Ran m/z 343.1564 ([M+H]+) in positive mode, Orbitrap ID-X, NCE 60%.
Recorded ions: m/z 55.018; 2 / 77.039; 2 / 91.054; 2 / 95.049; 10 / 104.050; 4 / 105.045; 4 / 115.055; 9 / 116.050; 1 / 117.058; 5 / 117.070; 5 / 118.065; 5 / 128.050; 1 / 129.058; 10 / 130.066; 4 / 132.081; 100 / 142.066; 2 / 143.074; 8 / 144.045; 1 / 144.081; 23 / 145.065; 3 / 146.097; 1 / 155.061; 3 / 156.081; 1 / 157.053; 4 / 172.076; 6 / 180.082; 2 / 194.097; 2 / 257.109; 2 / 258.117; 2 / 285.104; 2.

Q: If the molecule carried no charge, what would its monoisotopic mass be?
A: 342.1481
Q: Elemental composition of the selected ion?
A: C21H19N4O+
Q: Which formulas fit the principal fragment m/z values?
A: 172.076 C11H10NO+; 155.061 C10H7N2+; 144.081 C10H10N+; 143.074 C10H9N+
Q: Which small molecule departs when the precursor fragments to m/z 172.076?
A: C10H9N3
Q: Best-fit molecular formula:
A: C21H18N4O
Q: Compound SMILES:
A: CCc1c(C(=O)Nc2ccc3ccccc3c2)nnn1-c1ccccc1
Q: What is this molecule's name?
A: 5-ethyl-N-(2-naphthyl)-1-phenyl-1H-1,2,3-triazole-4-carboxamide
